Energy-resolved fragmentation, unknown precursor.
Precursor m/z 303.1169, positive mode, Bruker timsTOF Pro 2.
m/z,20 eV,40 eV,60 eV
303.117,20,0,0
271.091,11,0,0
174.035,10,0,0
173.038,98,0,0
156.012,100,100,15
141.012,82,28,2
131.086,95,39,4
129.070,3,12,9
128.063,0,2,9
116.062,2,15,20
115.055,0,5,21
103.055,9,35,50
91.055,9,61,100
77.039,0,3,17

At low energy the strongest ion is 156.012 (C6H6NO2S+), but at high energy 91.055 (C7H7+) outgrows it.
Adduct	[M+H]+
Formula	C16H18N2O2S
Smiles	c1ccc(C2(CNC(=O)c3csc(COC)n3)CC2)cc1
